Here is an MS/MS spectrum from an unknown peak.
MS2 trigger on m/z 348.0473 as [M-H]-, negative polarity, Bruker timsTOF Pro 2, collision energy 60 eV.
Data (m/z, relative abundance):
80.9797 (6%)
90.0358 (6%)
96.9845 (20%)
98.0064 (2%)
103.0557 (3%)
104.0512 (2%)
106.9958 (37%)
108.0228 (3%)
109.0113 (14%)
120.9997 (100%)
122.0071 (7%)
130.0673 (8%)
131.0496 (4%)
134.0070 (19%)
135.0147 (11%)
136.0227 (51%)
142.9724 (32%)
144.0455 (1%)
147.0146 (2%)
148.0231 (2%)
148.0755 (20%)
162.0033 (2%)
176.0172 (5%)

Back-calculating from [M-H]-, 348.0473 + 1.0073 yields a neutral mass of 349.0546 Da.
Of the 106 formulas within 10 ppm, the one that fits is C17H16ClNO3S (+1.8 ppm, RDBE 10).
So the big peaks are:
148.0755 C9H10NO-, loss of C8H5ClO2S
142.9724 C6H4ClS-, loss of C11H11NO3
136.0227 C7H6NS-, loss of C10H9ClO3
134.0070 C7H4NS-, loss of C10H11ClO3
120.9997 C6H3NS-, loss of C11H12ClO3
109.0113 C6H5S-, loss of C11H10ClNO3
106.9958 C6H3S-, loss of C11H12ClNO3
ID: C(=O)(CCc1ccc(C(=O)O)cc1)N1CCc2sc(Cl)cc2C1  FORMULA: C17H16ClNO3S
